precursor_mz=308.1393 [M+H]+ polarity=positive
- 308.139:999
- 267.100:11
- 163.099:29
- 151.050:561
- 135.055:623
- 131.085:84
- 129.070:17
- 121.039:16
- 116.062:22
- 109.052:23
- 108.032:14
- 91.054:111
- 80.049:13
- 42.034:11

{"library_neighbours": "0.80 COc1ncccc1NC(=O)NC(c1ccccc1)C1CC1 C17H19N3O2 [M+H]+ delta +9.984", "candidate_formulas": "C18H17N3O2 (-0.2 ppm), C10H18F5N3O2 (+0.3 ppm), C13H20F3N3S (-3.2 ppm), C13H17F4N3O (+4.1 ppm); 17 CHNOPSFCl formulas within 5 ppm", "formula": "C18H17N3O2", "rdbe": "12", "groups": "benzene ring, pyridine", "smiles": "n1oc(C(c2ccccc2)C2CC2)nc1-c1ccn(C)c(=O)c1", "instrument": "Orbitrap ID-X", "collision_energy": "stepped or merged NCE 20/45/60"}
